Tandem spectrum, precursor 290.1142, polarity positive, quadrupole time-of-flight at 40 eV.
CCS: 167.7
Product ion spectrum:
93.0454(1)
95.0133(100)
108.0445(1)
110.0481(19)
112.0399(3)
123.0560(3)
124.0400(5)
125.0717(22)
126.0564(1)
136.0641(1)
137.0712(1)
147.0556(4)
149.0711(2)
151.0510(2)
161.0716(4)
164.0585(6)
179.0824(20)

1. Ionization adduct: [M+H]+
2. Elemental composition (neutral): C14H15N3O4
3. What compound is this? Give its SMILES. COc1ccc(NC(=O)CCNC(=O)c2ccoc2)cn1
